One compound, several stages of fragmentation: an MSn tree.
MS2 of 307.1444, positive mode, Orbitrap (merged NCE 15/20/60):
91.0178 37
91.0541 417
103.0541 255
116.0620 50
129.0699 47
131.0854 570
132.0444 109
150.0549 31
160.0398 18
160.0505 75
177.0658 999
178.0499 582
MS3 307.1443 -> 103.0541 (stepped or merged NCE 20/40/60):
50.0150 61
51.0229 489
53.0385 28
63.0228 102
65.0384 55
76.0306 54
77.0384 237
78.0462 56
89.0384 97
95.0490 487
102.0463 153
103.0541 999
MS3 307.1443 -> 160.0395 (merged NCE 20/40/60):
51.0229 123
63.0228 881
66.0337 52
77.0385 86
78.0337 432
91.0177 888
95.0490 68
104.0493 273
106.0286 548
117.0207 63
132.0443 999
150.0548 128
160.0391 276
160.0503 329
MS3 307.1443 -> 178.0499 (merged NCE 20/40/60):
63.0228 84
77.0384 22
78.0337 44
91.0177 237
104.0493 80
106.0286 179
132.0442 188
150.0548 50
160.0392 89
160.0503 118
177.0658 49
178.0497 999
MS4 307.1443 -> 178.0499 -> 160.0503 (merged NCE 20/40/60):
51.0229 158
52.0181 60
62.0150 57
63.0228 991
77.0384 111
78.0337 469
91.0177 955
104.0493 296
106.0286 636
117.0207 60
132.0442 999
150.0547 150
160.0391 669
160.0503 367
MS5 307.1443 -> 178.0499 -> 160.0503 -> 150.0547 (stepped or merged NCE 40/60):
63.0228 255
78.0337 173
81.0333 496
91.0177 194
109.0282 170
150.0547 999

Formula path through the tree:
C19H19N2O2+ -(C11H12N2O2)-> C8H7+
C19H19N2O2+ -(C10H13N)-> C9H6NO2+
ADDUCT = [M+H]+
FORMULA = C19H18N2O2
SMILES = Cc1nc2c(C(=O)NC3(c4ccccc4)CCC3)cccc2o1
